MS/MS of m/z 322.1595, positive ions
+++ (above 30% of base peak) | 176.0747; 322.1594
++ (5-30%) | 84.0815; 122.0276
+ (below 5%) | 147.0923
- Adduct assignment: [M+H]+
- Write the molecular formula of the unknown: C16H23N3O2S
- Which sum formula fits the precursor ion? C16H24N3O2S+
- Interpreted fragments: 176.0747 C7H14NO2S+; 122.0276 C3H8NO2S+; 84.0815 C5H10N+
- m/z 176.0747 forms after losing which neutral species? C9H10N2
- Diagnostic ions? 84.0815 = tetrahydropyridinium (piperidine type)
- What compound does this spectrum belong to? 1-[1-(ethanesulfonyl)piperidin-3-yl]-2-ethyl-1H-1,3-benzodiazole
- Resolved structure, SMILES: CCc1nc2ccccc2n1C1CCCN(S(=O)(=O)CC)C1
- Instrument: Bruker timsTOF Pro 2
- CE: 20 eV
- Collision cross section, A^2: 174.9
